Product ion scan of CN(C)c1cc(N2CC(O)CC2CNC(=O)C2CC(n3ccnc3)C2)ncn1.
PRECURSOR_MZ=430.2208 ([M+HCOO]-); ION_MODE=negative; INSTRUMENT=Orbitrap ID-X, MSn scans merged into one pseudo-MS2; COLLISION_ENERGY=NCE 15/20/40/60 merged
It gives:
strong (>30%): 67.0301 [C3H3N2-] 384.2154 [C19H26N7O2-]
medium (5-30%): 44.9979 137.0835 [C6H9N4-] 164.0830 [C8H10N3O-] 179.0940 [C8H11N4O-] 366.2048 [C19H24N7O-]
